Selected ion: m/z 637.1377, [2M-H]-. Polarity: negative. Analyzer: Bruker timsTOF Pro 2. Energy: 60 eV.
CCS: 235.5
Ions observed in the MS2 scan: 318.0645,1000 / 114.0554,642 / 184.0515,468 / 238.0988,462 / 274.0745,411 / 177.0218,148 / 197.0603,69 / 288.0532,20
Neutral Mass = 319.0724
Formula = C15H14ClN3O3
Precursor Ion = C30H27Cl2N6O6-
Fragments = 318.0645 C15H13ClN3O3-, 184.0515 C10H6N3O-, 114.0554 C5H8NO2-
Groups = carboxylic acid; amide; benzene ring; pyrrolidine; pyrazole; aryl chloride
Smiles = O=C(O)C1CCN(C(=O)c2c[nH]nc2-c2ccccc2Cl)C1
